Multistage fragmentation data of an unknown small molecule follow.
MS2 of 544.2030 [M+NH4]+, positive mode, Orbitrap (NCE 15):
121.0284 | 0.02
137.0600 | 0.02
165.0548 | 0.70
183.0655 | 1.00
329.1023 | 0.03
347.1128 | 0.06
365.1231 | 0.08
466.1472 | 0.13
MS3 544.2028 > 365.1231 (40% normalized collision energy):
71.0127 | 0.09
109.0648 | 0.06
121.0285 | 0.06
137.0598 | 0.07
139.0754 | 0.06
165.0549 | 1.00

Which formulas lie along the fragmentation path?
C24H34NO13+ -(C6H13NO5)-> C18H21O8+
Q: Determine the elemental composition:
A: C24H30O13
Q: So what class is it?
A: Tannins / Hydrolyzable tannins
Q: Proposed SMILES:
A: C1(OC2OC=CC3C(OC(=O)c4ccc(OC)c(OC)c4)C4OC4(CO)C23)OC(CO)C(O)C(O)C1O
Q: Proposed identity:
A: 6-O-Veratroylcatalpol
